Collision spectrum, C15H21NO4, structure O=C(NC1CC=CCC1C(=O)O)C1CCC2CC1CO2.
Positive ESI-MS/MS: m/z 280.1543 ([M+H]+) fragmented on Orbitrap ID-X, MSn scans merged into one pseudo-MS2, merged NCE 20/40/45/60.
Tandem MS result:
dominant [30-100%]: 93.0696 [C7H9+], 280.1544 [C15H22NO4+]
intermediate [5-30%]: 51.0229 [C4H3+], 67.0540 [C5H7+], 79.0540 [C6H7+], 81.0696 [C6H9+], 95.0490 [C6H7O+], 95.0853 [C7H11+], 107.0489 [C7H7O+], 124.0754 [C7H10NO+], 142.0860 [C7H12NO2+], 262.1436 [C15H20NO3+]
